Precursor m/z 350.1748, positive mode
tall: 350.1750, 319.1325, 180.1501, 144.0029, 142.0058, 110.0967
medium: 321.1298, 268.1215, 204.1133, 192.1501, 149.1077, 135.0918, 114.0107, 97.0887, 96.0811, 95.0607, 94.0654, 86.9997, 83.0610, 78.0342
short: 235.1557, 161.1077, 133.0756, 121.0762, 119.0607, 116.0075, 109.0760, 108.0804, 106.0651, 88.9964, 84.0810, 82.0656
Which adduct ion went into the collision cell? [M+H]+
Theoretical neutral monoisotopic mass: 349.1669
Which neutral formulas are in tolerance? C17H24ClN5O (+1.7 ppm), C17H32ClNS2 (+3.0 ppm), C10H20F5N7O (+7.4 ppm), C12H26F3N3O3S (+8.1 ppm); 49 CHNOPSFCl formulas within 10 ppm
State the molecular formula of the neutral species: C17H24ClN5O
Label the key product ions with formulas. 180.1501 C10H18N3+, 142.0058 C6H5ClNO+, 110.0967 C7H12N+
Which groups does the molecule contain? amide, tertiary amine, piperidine, pyrazole, aryl chloride
Structure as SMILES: CN1CCCC(CNC(=O)c2cc(Cl)cn2C)C1c1ccnn1C
Which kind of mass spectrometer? Bruker timsTOF Pro 2
Which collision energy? stepped 20/40/60 eV
Collision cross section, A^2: 187.0
